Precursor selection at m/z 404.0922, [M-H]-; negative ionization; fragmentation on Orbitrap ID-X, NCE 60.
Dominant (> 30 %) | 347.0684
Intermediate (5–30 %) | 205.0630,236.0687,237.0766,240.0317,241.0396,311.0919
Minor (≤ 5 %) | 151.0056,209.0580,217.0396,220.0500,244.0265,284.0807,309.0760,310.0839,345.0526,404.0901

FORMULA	C21H16ClN5O2
GROUPS	amide; ketone; aniline nitrogen; benzene ring; pyridine; imidazole; aryl chloride
SMILES	CNC(=O)c1cc(C(=O)c2ccc3nc(Nc4ccc(Cl)cc4)[nH]c3c2)ccn1
NAME	4-{2-[(4-CHLOROPHENYL)AMINO]-1H-1,3-BENZODIAZOLE-5-CARBONYL}-N-METHYLPYRIDINE-2-CARBOXAMIDE
